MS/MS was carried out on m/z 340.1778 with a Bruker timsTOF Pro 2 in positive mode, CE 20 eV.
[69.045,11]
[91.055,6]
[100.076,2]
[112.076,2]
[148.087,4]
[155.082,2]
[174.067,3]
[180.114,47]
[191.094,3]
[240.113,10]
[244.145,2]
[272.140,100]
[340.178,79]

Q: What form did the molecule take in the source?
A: [M+H]+
Q: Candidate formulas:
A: C18H21N5O2 (+2.9 ppm), C13H22ClN9 (+5.5 ppm), C13H19F2N9 (-7.7 ppm), C11H26N5O5P (+9.9 ppm); 32 CHNOPSFCl formulas within 10 ppm
Q: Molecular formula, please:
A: C18H21N5O2
Q: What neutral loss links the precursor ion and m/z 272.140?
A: C3H4N2
Q: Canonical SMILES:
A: COC1CC(c2ncc[nH]2)N(Cc2nc(Cc3ccccc3)no2)C1
